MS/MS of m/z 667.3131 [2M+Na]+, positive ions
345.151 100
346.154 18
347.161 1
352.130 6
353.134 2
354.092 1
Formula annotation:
C13H21F3N4O2
MS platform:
Bruker timsTOF Pro 2
CE:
60 eV
Collision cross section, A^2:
247.9
